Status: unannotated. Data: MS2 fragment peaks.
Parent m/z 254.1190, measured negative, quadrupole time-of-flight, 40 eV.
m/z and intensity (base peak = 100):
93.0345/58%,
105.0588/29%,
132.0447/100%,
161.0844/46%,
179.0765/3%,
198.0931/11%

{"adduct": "[M-H]-", "formula": "C16H17NO2", "name": "N-[3-(phenoxymethyl)phenyl]propanamide", "smiles": "CCC(=O)Nc1cccc(COc2ccccc2)c1"}
